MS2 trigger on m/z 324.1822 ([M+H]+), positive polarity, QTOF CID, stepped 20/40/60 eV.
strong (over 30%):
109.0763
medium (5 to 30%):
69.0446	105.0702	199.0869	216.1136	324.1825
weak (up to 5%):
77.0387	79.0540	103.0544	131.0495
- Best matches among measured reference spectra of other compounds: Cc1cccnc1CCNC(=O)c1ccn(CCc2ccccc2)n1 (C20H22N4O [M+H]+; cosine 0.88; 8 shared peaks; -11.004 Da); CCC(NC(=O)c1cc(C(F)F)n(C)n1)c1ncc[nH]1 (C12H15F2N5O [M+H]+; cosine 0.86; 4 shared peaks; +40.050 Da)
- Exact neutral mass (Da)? 323.1746
- Elemental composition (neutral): C18H21N5O
- Please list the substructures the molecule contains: amide; benzene ring; imidazole; pyrazole
- In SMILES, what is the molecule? CC(C)(NC(=O)c1ccn(CCc2ccccc2)n1)c1ncc[nH]1
